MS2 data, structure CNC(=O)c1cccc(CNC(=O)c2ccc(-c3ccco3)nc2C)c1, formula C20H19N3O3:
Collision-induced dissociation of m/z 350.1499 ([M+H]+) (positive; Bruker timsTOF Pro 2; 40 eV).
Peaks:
LARGE, >30%: 119.050 186.056 319.109
MEDIUM, 5-30%: 91.055 130.066 148.077 158.061
SMALL, <5%: 103.055 120.081 245.084 246.091 274.087
CCS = 176.6
